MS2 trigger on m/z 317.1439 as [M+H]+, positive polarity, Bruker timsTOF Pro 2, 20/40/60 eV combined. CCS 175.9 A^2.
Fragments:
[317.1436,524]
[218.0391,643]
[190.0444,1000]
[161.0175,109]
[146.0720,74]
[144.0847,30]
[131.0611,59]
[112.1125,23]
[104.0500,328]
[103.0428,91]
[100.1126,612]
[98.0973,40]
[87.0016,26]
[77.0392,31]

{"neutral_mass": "316.1358", "candidate_formulas": "C8H22ClFN8S (+1.8 ppm), C16H20N4OS (+2.7 ppm), C12H26ClFN2O2S (-6.7 ppm); 42 CHNOPSFCl formulas within 10 ppm", "formula": "C16H20N4OS", "rdbe": "9", "smiles": "CC1CCCN(C(=O)CSc2nnc(-c3ccccc3)[nH]2)C1"}
